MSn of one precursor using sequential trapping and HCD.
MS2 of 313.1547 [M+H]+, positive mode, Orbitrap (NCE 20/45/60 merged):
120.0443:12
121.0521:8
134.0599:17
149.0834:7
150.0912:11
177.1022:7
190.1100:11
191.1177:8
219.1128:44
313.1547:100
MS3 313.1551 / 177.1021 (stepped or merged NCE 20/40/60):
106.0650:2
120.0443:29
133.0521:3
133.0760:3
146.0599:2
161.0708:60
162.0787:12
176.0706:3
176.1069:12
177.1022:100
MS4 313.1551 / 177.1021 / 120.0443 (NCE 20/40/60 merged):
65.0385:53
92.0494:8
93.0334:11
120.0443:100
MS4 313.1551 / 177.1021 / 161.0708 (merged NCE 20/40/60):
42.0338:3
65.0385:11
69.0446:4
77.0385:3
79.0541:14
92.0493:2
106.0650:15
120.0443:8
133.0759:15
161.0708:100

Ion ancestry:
C18H21N2O3+, minus C8H8O2 gives C10H13N2O+, minus C3H7N gives C7H6NO+
C18H21N2O3+, minus C8H8O2 gives C10H13N2O+, minus CH4 gives C9H9N2O+
- Deduce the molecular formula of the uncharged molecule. C18H20N2O3
- Resolved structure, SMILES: COc1ccccc1N1CCN(C(=O)Oc2ccccc2)CC1
